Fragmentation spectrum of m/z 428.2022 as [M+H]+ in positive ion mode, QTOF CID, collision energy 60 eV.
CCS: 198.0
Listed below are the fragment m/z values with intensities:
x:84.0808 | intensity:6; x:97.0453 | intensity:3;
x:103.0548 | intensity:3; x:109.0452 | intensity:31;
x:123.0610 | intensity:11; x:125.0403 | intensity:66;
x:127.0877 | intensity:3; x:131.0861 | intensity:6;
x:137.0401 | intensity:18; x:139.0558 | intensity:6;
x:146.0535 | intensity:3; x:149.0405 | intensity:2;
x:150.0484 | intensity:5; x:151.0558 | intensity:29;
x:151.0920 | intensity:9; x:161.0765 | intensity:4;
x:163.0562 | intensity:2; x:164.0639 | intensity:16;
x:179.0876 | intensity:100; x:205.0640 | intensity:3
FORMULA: C20H30FN3O4S
SMILES: CCN(C1CCN(C(=O)NC2CC(C)(C)Oc3cc(F)ccc32)CC1)S(C)(=O)=O
